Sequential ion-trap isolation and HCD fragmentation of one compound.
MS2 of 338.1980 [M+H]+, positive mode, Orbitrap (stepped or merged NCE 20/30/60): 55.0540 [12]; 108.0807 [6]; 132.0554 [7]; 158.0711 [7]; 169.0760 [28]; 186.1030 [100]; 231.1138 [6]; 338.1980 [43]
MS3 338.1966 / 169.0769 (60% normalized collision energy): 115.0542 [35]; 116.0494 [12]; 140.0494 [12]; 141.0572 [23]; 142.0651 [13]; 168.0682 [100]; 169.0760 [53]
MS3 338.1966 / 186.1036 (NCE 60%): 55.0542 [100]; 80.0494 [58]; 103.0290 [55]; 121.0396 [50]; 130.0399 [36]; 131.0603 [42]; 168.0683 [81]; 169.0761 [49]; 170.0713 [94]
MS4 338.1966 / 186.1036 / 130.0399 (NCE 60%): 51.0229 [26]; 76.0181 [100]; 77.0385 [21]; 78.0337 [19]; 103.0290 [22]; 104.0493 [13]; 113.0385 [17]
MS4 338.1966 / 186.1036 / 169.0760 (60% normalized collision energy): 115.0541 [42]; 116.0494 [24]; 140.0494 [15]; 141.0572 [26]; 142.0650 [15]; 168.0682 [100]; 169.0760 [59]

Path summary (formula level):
C19H24N5O+, minus C8H15N3O gives C11H9N2+
C19H24N5O+, minus C8H12N2O gives C11H12N3+, minus C4H8 gives C7H4N3+
C19H24N5O+, minus C8H12N2O gives C11H12N3+, minus H3N gives C11H9N2+
FORMULA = C19H23N5O
SMILES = CC(C)(C)c1ccc(OCC2CCN(c3cccnc3C#N)C2)nn1
NAME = 3-(3-{[(6-tert-butylpyridazin-3-yl)oxy]methyl}pyrrolidin-1-yl)pyridine-2-carbonitrile
